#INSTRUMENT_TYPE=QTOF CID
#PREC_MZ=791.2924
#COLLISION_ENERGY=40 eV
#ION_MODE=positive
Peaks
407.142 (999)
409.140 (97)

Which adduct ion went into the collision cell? [2M+Na]+. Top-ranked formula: C18H25FN2O4S.
